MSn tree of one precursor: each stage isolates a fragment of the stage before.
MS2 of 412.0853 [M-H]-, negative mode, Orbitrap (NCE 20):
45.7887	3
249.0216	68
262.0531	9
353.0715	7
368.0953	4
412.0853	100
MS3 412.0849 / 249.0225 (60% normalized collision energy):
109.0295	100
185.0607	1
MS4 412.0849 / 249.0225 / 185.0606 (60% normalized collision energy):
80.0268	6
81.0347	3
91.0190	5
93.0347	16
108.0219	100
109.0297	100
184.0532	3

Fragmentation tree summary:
C21H18NO6S-, minus C9H9NO2 gives C12H9O4S-, minus O2S gives C12H9O2-
1. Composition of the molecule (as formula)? C21H19NO6S
2. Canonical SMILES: COc1ccccc1Oc1ccc(S(=O)(=O)NCc2ccc(C(=O)O)cc2)cc1
